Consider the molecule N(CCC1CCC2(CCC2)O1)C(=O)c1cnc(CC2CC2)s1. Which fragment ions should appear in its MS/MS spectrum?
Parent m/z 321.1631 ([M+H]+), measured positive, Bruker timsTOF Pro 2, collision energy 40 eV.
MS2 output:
# Product m/z	RA	Annotation
77.039	6.8	C6H5+
79.055	10.0	C6H7+
83.991	3.3	C3H2NS+
91.055	4.4	C7H7+
93.071	12.9	C7H9+
94.066	6.5	C6H8N+
98.007	49.7	C4H4NS+
121.102	2.7	C9H13+
125.030	4.3	C6H7NS+
138.038	66.5	C7H8NS+
140.053	36.6	C7H10NS+
153.012	3.4	C6H5N2OS+
166.033	100.0	C8H8NOS+
183.059	5.3	C8H11N2OS+
195.059	21.1	C9H11N2OS+
293.133	4.8	C15H21N2O2S+
